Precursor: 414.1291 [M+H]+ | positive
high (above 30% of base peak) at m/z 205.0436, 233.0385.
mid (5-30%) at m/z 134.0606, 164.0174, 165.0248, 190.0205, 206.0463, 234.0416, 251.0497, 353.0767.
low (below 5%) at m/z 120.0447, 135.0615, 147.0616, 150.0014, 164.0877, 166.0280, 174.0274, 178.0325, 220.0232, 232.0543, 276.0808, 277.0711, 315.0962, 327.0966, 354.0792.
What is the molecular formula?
C21H20FN3O3S
What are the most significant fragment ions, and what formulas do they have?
353.0767 C19H14FN2O2S+; 164.0877 C10H11FN+
Substructures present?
amide, methoxy, aniline nitrogen, benzene ring, morpholine, thiazole, aryl fluoride
SMILES:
COc1ccc(Nc2nc(C(=O)N3CCOC(c4ccccc4F)C3)cs2)cc1
Instrument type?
Bruker timsTOF Pro 2
CE:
40 eV
Collision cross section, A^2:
202.4
